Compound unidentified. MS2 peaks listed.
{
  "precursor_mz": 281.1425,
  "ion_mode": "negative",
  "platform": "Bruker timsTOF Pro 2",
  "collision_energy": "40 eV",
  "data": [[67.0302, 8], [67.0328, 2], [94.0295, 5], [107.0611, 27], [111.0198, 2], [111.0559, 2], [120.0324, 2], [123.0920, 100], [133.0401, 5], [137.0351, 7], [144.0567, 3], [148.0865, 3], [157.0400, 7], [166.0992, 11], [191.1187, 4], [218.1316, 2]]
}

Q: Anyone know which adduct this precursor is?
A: [M-H]-
Q: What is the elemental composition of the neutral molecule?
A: C13H19FN4O2
Q: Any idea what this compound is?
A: (2S,4R)-1-(1-tert-butyl-1H-pyrazole-4-carbonyl)-4-fluoropyrrolidine-2-carboxamide
Q: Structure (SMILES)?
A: CC(C)(C)n1cc(C(=O)N2CC(F)CC2C(N)=O)cn1
